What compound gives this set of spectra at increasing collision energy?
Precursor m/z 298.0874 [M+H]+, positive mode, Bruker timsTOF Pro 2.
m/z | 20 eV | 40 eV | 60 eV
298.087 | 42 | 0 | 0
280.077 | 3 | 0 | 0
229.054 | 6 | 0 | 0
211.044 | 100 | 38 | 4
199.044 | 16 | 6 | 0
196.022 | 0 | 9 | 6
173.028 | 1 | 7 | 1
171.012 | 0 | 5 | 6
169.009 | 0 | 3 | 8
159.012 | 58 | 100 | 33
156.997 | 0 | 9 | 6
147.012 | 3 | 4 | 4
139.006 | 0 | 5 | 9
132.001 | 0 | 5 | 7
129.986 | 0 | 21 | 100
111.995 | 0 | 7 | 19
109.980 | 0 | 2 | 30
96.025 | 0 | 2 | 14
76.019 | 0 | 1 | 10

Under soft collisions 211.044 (C10H9ClFN2+) leads; under hard collisions 129.986 (C5H2ClFN+) leads.
Q: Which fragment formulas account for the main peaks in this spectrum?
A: 211.044 C10H9ClFN2+; 199.044 C9H9ClFN2+; 159.012 C6H5ClFN2+; 129.986 C5H2ClFN+; 111.995 C5H3ClN+; 109.980 C5HClN+; 96.025 C5H3FN+
Q: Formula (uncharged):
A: C12H13ClFN5O
Q: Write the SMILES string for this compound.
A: Fc1cc(Cl)cnc1N1CCC(O)(Cn2ccnn2)C1
Q: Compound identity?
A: 1-(5-chloro-3-fluoropyridin-2-yl)-3-[(1H-1,2,3-triazol-1-yl)methyl]pyrrolidin-3-ol
